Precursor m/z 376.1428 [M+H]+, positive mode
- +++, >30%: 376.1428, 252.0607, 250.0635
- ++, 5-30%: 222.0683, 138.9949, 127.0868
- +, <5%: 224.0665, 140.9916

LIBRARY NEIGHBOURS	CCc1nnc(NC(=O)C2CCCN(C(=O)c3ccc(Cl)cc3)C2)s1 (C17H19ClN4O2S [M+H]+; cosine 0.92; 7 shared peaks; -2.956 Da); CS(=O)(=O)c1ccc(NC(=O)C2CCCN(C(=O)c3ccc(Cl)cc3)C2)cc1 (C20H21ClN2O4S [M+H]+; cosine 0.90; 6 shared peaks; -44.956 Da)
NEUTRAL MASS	375.1350
CANDIDATE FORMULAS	C19H22ClN3O3 (+1.5 ppm), C9H23ClFN9O2S (-3.4 ppm), C14H19F6N3O2 (-7.0 ppm), C11H23ClFN5O6 (+9.2 ppm); 99 CHNOPSFCl formulas within 10 ppm
FORMULA	C19H22ClN3O3
FRAGMENTS	250.0635 C13H13ClNO2+; 222.0683 C12H13ClNO+; 138.9949 C7H4ClO+; 127.0868 C6H11N2O+
SMILES	Cc1cc(CN(C)C(=O)C2CCCN(C(=O)c3ccc(Cl)cc3)C2)no1
INSTRUMENT	Bruker timsTOF Pro 2
COLLISION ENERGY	20 eV
CCS	185.9
